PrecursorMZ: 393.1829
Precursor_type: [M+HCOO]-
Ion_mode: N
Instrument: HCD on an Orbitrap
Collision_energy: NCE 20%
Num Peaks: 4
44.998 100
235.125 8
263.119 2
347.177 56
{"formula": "C19H25FN2O3", "fragments": "347.177 C19H24FN2O3-", "smiles": "O=C(NCc1ccc(F)cc1)C1CCN(C(=O)C2(O)CCCC2)CC1"}
